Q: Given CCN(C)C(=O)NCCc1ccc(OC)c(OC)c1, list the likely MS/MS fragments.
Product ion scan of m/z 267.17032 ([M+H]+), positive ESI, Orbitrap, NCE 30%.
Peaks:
Major: 58.02856 / 86.05984
Moderate: 60.08060 / 165.09112
Minor: 150.06762
